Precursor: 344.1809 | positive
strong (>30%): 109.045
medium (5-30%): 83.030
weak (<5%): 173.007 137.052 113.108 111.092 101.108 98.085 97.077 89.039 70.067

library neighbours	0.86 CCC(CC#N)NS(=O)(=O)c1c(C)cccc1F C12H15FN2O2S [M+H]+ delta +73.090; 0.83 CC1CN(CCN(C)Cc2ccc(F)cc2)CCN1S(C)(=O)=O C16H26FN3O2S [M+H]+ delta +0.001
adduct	[M+H]+
formula	C16H26FN3O2S
groups	tertiary amine, sulfonamide, benzene ring, piperazine, aryl fluoride
smiles	Cc1cc(F)cc(S(=O)(=O)NCC(C)CN2CCN(C)CC2)c1
instrument	Bruker timsTOF Pro 2
collision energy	60 eV
ccs	179.9
